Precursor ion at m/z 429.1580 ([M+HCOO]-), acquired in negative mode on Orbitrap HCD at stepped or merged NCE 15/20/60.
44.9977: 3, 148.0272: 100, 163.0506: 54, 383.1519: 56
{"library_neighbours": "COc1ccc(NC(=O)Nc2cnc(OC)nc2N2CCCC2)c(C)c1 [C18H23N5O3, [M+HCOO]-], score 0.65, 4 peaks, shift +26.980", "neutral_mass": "384.1598", "candidate_formulas": "C20H21FN4O3 (+0.1 ppm), C19H28O6S (-2.2 ppm), C17H28ClF3N2S (-4.1 ppm); 49 CHNOPSFCl formulas within 5 ppm", "formula": "C20H21FN4O3", "precursor_ion": "C21H22FN4O5-", "fragments": "383.1519 C20H20FN4O3-; 163.0506 C8H7N2O2-; 148.0272 C7H4N2O2-", "smiles": "Cn1c(=O)oc2cc(NC(=O)NCC3CCN(c4ccc(F)cc4)C3)ccc21"}
